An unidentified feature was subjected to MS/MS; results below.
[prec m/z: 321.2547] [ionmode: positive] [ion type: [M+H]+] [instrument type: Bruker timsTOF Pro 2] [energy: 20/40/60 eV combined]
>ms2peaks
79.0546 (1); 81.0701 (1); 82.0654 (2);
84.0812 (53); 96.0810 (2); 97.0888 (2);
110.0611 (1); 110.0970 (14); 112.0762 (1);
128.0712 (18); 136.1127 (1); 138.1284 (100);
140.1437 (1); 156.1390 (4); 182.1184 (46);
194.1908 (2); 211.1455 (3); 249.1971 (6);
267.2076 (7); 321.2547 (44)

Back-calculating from [M+H]+, 321.2547 - 1.0073 yields a neutral mass of 320.2474 Da.
10 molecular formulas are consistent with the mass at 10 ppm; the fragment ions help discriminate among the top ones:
C12H32N8S +1.1 ppm, 67%
C19H32N2O2 +3.3 ppm, 100%
C14H33ClN6 +5.9 ppm, 24%
C14H30F2N6 -8.0 ppm, 66%
C12H29FN8O +8.1 ppm, 70%
On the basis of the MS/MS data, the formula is C19H32N2O2 (+3.3 ppm; 5 rings and double bonds).
So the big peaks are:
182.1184 C10H16NO2+, loss of C9H17N
138.1284 C9H16N+, loss of C10H17NO2
128.0712 C6H10NO2+, loss of C13H23N
110.0970 C7H12N+, loss of C12H21NO2
84.0812 C5H10N+, loss of C14H23NO2; tetrahydropyridinium (piperidine type)
Which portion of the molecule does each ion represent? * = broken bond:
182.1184 *C(=O)N1CCCC(OC2CCC2)C1
138.1284 *NC1CC1C1CCCCC1
128.0712 *OC1CCCN(C(*)=O)C1
84.0812 *C1CCCN(*)C1
Our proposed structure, C1CCCC(C2CC2NC(=O)N2CCCC(OC3CCC3)C2)C1, matches the formula C19H32N2O2.
